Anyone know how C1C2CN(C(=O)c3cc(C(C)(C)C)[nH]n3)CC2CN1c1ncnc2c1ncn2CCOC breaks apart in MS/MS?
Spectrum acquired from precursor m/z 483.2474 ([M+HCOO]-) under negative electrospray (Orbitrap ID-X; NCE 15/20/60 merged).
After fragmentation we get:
+ (0-5%): 65.014. ++ (5-30%): 44.998	123.092	160.062	192.088	200.093	214.135	229.119	232.119	379.199	405.215. +++ (30-100%): 437.242.
